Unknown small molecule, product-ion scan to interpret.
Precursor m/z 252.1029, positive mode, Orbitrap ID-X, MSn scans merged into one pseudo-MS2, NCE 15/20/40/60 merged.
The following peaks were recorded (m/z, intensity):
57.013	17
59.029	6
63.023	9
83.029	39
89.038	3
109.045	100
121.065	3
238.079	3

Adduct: [M+H]+
Precursor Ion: C13H15FNO3+
Formula: C13H14FNO3
Rdbe: 7
Groups: carboxylic acid; amide; benzene ring; aryl fluoride
Smiles: CN(Cc1ccc(F)cc1)C(=O)C1(C(=O)O)CC1
